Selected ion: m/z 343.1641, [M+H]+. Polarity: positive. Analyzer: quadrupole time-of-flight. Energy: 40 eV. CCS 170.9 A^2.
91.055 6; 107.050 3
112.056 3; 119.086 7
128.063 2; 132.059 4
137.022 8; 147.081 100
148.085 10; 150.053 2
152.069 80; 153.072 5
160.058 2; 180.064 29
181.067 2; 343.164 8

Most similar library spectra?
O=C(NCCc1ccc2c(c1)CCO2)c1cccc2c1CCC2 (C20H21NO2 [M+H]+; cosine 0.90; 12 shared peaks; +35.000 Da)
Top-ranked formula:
C17H21F3N2O2
What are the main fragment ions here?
180.064 C7H9F3NO+; 152.069 C6H9F3N+; 147.081 C10H11O+; 137.022 C5H4F3O+
Enter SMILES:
CN1CC(C(=O)NCCc2ccc3c(c2)CCO3)C(C(F)(F)F)C1
